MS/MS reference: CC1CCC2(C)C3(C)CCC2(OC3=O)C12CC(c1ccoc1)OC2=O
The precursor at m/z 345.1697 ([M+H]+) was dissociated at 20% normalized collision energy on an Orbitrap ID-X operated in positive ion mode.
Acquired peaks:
121.1008 9
205.1222 4
253.1587 12
281.1176 2
281.1537 4
299.1646 100
